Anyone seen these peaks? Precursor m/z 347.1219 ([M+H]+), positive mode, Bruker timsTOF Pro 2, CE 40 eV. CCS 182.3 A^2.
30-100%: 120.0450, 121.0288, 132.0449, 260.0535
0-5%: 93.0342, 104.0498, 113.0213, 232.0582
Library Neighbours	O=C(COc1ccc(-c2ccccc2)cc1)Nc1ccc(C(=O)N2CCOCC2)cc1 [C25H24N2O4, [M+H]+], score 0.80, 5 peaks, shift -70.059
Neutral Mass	346.1140
Formula	C15H17F3N2O4
Fragments	260.0535 C11H9F3NO3+, 232.0582 C10H9F3NO2+, 132.0449 C8H6NO+, 120.0450 C4H7FNO2+, 113.0213 C3H4F3O+
Neutral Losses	C4H9NO (morpholine) to 260.0535
Smiles	O=C(COCC(F)(F)F)Nc1ccc(C(=O)N2CCOCC2)cc1
